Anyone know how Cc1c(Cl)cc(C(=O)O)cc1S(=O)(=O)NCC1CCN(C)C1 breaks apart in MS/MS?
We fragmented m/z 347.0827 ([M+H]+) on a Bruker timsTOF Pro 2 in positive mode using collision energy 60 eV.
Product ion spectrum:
96.0811 100
141.0104 26
82.0651 20
77.0399 10
81.0568 9
98.0970 7
169.0066 7
94.0660 6
83.0603 5
80.0492 5
68.0496 4
85.0891 4
79.0554 4
105.0333 3
123.0019 3
134.0367 2
